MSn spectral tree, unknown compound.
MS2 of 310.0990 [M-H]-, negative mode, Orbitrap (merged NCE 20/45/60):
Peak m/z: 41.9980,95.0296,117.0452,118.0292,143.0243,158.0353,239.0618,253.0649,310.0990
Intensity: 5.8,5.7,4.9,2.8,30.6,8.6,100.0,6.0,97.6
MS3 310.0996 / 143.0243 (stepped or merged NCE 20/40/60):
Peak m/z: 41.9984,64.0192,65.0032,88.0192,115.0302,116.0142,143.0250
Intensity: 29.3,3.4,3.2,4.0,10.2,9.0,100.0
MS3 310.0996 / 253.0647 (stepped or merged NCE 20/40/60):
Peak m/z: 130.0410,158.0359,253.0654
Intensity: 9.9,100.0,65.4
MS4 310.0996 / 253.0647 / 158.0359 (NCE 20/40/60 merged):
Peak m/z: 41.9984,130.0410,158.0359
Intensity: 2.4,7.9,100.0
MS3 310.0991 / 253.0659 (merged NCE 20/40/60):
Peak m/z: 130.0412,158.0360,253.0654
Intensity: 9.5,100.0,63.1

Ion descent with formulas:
C17H13FN3O2-, minus C9H10FNO gives C8H3N2O-
FORMULA	C17H14FN3O2
SMILES	CCc1nnc(-c2ccc(NC(=O)c3ccc(F)cc3)cc2)o1
